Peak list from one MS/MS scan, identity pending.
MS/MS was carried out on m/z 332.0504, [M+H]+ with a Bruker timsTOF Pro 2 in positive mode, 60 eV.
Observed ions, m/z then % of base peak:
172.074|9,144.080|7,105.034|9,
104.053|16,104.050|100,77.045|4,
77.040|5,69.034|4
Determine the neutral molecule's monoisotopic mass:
331.0434
Calculated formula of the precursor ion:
C17H15ClNO2S+
The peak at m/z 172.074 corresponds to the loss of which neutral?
C6H5ClOS
What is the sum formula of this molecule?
C17H14ClNO2S
Number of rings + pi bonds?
11
Annotated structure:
Clc1cccc(S(=O)Cc2nc(-c3ccccc3)oc2C)c1
